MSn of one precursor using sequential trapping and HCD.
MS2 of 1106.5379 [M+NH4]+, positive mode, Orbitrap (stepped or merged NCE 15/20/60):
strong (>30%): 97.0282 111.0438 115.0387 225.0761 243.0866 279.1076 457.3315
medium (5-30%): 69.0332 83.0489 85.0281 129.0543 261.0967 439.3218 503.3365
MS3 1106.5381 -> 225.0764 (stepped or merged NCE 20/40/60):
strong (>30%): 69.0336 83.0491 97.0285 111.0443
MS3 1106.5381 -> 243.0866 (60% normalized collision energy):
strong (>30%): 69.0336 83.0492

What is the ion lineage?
C52H84NO24+ -(C41H69NO18)-> C11H15O6+
{"formula": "C52H80O24", "class": "Lipids and lipid-like molecules > Prenol lipids > Terpene glycosides", "np_class": "Terpenoids; Triterpenoids; Oleanane triterpenoids", "name": "3-GluA-28-Xyl(1-4)Rha(1-2)Ara Medicagenic acid (NMR)", "smiles": "CC1OC(OC2C(OC(=O)C34CCC(C)(C)CC3C3=CCC5C6(C)CC(O)C(OC7OC(C(=O)O)C(O)C(O)C7O)C(C)(C(=O)O)C6CCC5(C)C3(C)CC4)OCC(O)C2O)C(O)C(O)C1OC1OCC(O)C(O)C1O"}
